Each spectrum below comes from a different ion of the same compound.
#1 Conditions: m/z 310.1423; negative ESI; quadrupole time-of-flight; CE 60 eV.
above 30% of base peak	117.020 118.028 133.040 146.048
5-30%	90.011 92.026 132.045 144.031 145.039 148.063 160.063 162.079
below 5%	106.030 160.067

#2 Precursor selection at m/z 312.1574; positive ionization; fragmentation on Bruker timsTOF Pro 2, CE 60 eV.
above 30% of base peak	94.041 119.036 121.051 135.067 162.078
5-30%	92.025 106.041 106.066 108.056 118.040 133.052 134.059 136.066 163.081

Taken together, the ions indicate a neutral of 311.1496 from 310.1423 as [M-H]-, 311.1501 from 312.1574 as [M+H]+.
Q: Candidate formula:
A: C15H17N7O
Q: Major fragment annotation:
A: from the [M-H]- precursor, 148.063 C6H6N5-; 146.048 C6H4N5-; 133.040 C7H5N2O-; 118.028 C7H4NO-; 117.020 C5HN4-
Q: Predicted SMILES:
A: CC(NC(=O)CN(C)c1ncnc2nc[nH]c12)c1ccccn1
